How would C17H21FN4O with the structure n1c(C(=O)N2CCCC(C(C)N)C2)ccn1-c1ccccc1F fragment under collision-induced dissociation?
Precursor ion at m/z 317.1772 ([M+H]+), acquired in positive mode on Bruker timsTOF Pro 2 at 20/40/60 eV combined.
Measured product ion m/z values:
dominant, over 30%:
317.178 [C17H22FN4O+],189.046 [C10H6FN2O+]
intermediate, 5 to 30%:
300.151 [C17H19FN3O+],160.044 [C9H5FN2+],141.045,134.041,112.113 [C7H14N+]
minor, up to 5%:
288.151 [C16H19FN3O+],232.089 [C12H11FN3O+],114.034,107.030,95.030 [C6H4F+]
